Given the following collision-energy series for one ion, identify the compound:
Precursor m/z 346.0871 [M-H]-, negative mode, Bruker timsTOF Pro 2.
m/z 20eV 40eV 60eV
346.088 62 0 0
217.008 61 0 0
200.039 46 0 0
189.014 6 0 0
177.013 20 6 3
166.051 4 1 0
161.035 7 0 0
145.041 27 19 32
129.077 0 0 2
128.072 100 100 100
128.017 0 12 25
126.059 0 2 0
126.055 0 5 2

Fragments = 217.008 C10H5N2O2S-, 200.039 C8H10NO3S-, 177.013 C8H5N2OS-, 145.041 C8H5N2O-, 128.072 C6H10NO2-, 128.017 C5H6NOS-
Formula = C16H17N3O4S
Smiles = O=C(O)C1CCN(C(=O)CSc2nnc(-c3ccccc3)o2)CC1
